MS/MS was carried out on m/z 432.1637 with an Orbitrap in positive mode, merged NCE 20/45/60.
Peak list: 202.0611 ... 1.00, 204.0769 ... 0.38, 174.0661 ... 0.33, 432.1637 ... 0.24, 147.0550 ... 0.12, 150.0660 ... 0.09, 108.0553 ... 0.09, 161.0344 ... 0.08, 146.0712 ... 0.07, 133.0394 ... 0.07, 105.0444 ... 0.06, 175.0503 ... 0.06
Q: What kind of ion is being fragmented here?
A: [M+H]+
Q: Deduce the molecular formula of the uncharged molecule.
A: C21H20F3N5O2
Q: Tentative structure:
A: Cn1cc(-n2cc(C(=O)N3CCN(c4cccc(C(F)(F)F)c4)CC3)ccc2=O)cn1
